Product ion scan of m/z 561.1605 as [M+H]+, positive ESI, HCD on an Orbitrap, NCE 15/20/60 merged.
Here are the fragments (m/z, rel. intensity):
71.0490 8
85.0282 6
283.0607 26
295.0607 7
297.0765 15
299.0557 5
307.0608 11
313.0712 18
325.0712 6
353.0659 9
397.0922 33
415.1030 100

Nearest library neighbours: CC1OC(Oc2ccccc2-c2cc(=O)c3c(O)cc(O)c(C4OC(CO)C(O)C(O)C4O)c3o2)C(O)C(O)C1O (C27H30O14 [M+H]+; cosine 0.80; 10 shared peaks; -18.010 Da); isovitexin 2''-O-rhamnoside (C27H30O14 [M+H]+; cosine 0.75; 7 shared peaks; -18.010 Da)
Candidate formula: C27H28O13
Which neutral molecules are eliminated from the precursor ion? C6H10O4 (an anhydro-deoxyhexose) to 415.1030
Name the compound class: Phenylpropanoids and polyketides > Flavonoids > Flavonoid glycosides
Natural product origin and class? Shikimates and Phenylpropanoids; Flavonoids; Flavones
Canonical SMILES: C1(C)OC(c2c(O)cc3oc(-c4ccc(O)cc4)cc(=O)c3c2O)C(OC2OC(C)C(O)C(O)C2O)C(O)C1=O
Known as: Apimaysin
Where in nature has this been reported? Zea mays
